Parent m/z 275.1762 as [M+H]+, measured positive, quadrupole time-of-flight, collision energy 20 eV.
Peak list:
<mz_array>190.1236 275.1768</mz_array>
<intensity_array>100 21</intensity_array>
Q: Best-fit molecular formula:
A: C16H22N2O2
Q: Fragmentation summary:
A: 190.1236 C12H16NO+
Q: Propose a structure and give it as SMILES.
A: O=C(NC1CC1)C1CCCN1CCOc1ccccc1
